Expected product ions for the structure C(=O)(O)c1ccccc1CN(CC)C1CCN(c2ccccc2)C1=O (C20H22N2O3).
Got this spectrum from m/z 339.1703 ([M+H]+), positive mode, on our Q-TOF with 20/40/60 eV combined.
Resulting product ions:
high, 30-100%: 162.0918 / 135.0446 / 339.1710 / 106.0659 / 160.0763
mid, 5-30%: 77.0395 / 321.1605 / 79.0551 / 134.0608 / 293.1293 / 205.1341 / 72.0816 / 206.1202 / 116.0503 / 107.0498 / 132.0813 / 133.0290
low, 0-5%: 91.0551 / 104.0503 / 132.0452
